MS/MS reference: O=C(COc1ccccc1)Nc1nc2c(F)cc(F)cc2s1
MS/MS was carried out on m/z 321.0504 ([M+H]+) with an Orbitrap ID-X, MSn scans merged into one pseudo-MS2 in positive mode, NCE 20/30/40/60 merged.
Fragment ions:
199.0135	100
172.0026	51
321.0507	36
108.0243	21
151.9963	20
227.0087	19
187.0135	18
107.0490	15
95.0489	15
180.0025	14
51.0229	11
79.0540	10
